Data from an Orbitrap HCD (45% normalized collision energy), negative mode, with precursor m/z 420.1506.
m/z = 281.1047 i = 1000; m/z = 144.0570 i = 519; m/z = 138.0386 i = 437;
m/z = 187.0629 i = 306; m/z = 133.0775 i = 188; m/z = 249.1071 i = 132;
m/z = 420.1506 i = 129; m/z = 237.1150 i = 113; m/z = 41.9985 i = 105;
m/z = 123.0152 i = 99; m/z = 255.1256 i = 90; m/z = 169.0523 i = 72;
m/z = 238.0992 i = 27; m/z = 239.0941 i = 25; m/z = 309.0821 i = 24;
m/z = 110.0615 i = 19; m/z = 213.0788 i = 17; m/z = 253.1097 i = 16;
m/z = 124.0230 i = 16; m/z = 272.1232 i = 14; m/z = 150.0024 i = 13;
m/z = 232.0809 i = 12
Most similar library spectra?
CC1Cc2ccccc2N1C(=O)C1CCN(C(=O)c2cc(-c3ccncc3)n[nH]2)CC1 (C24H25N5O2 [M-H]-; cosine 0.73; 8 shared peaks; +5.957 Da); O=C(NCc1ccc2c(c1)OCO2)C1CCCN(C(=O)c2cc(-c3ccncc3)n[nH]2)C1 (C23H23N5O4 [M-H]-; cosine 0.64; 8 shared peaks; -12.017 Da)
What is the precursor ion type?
[M-H]-
Candidate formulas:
C22H29ClNO3P (+1.2 ppm), C13H25FN9O2PS (+1.2 ppm), C22H23N5O2S (+1.5 ppm), C27H20FN3O (-2.8 ppm), C17H29ClF4NO2P (+4.3 ppm); 76 CHNOPSFCl formulas within 5 ppm
Chemical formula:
C22H23N5O2S
Main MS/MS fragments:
281.1047 C15H13N4O2-; 144.0570 C8H6N3-; 138.0386 C7H8NS-
Diagnostic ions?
41.9985 = cyanate
Any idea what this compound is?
N-[3-(METHYLSULFANYL)PHENYL]-1-[5-(PYRIDIN-4-YL)-1H-PYRAZOLE-3-CARBONYL]PIPERIDINE-4-CARBOXAMIDE
Give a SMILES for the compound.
CSc1cccc(NC(=O)C2CCN(C(=O)c3cc(-c4ccncc4)n[nH]3)CC2)c1
